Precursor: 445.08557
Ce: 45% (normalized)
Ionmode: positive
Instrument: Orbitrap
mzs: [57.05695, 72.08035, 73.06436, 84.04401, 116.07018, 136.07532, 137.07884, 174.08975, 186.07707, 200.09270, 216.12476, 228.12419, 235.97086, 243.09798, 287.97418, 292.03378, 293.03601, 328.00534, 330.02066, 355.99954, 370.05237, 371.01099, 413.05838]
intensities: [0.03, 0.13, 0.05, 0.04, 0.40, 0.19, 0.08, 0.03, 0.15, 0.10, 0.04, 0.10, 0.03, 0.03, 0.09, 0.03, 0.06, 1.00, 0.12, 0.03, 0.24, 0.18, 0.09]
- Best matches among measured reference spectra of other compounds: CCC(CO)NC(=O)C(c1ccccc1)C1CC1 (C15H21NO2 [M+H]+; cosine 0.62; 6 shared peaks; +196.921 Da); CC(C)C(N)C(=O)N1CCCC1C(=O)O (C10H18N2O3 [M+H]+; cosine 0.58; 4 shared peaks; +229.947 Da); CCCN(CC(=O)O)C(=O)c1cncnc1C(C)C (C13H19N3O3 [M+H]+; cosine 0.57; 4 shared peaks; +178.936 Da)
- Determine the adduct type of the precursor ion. [M+H]+
- Molecular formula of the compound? C15H21IN6O2
- Connectivity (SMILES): COC(=O)NC(C)CNc1nccc(-c2cn(C(C)C)nc2I)n1
